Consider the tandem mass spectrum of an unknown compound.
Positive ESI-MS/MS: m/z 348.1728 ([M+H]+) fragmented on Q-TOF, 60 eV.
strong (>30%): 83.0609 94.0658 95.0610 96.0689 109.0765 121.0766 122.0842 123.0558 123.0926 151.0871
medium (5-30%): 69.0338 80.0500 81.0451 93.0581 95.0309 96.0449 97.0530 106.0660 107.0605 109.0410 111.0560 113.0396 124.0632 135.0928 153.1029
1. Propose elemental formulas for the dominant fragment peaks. 151.0871 C8H11N2O+, 123.0558 C6H7N2O+, 122.0842 C7H10N2+, 109.0765 C6H9N2+, 83.0609 C4H7N2+
2. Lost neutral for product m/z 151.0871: C10H12FNO2
3. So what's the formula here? C18H22FN3O3
4. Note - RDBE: 9
5. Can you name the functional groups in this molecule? amide; benzene ring; pyrazole; aryl fluoride
6. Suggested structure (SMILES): CC(CNC(=O)C1CCOC1c1ccnn1C)Oc1cccc(F)c1
